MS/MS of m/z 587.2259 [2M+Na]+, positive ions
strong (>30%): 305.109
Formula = C11H17F3N2O3
Precursor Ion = C22H34F6N4NaO6+
Rdbe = 3
Instrument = Bruker timsTOF Pro 2
Collision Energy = 20/40/60 eV combined
Ccs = 219.2
